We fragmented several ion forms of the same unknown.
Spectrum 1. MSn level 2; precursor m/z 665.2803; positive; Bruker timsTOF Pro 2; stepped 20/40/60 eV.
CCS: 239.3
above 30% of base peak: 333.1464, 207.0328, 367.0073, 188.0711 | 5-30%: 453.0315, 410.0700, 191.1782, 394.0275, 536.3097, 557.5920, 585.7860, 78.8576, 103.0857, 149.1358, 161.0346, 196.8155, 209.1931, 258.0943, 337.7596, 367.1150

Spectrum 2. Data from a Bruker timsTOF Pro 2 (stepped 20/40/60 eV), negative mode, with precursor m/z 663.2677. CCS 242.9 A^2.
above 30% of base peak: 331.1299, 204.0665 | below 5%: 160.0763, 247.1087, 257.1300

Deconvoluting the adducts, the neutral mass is 332.1365 from 665.2803 as [2M+H]+, 332.1375 from 663.2677 as [2M-H]-.
Which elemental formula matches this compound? C17H20N2O5. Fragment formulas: from the [2M-H]- precursor, 331.1299 C17H19N2O5-, 247.1087 C13H15N2O3-, 204.0665 C11H10NO3-, 160.0763 C10H10NO-. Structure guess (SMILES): O=C(O)CC1CN(C(=O)c2cccc(N3CCCC3=O)c2)CCO1. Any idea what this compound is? 2-{4-[3-(2-oxopyrrolidin-1-yl)benzoyl]morpholin-2-yl}acetic acid.
